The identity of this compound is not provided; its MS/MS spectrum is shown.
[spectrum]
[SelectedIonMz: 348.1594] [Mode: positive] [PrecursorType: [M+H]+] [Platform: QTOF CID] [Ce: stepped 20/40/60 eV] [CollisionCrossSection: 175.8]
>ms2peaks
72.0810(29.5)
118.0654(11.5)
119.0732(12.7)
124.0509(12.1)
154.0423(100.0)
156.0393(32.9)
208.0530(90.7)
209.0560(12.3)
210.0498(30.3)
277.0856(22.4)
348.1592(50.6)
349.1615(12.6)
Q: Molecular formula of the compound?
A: C17H22ClN5O
Q: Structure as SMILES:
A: O=C(CCn1cncn1)NCC(c1ccccc1Cl)N1CCCC1
